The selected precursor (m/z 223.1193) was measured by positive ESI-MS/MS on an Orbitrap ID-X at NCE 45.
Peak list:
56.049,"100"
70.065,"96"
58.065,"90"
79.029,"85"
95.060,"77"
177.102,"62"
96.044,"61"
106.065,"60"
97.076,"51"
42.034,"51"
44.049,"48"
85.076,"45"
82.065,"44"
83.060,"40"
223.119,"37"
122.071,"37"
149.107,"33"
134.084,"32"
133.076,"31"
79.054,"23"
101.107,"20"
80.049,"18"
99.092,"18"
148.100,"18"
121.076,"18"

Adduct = [M+H]+
Fragments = 70.065 C4H8N+; 58.065 C3H8N+; 56.049 C3H6N+
Formula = C10H14N4O2
Smiles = C1CN(c2ccc(C(=O)O)nn2)CCN1C
